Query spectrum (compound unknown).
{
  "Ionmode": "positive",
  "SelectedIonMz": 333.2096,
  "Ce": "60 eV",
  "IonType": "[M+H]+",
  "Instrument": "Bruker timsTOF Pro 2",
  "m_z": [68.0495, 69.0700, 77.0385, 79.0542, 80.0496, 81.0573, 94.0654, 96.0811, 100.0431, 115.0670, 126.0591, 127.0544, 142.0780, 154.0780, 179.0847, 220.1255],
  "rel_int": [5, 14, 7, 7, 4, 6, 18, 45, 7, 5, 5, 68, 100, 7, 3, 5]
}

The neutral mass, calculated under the [M+H]+ assumption, is 333.2096 - 1.0073 = 332.2023 Da.
10 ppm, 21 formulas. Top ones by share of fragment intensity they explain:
C20H29ClN2 +1.2 ppm, 92%
C18H25FN4O +3.3 ppm, 99%
C18H28N4S -3.4 ppm, 92%
C21H24N4 +6.7 ppm, 95%
C11H22F2N10 +7.9 ppm, 78%
C18H25FN4O explains m/z 126.0591 as C6H7FN2+, a fragment for which C21H24N4 has no subformula.
Preferred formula C18H25FN4O -- +3.3 ppm, RDBE 8, strongest fragment support.
How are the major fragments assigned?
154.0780 C7H9FN3+, loss of C11H17NO
142.0780 C6H9FN3+, loss of C12H17NO
96.0811 C6H10N+, loss of C12H16FN3O
94.0654 C6H8N+, loss of C12H18FN3O
79.0542 C6H7+, loss of C12H19FN4O
77.0385 C6H5+, loss of C12H21FN4O
69.0700 C5H9+, loss of C13H17FN4O
In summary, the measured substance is CCc1ncnc(NC23CCC2CN(C(=O)C2CCCC2)C3)c1F, of composition C18H25FN4O.
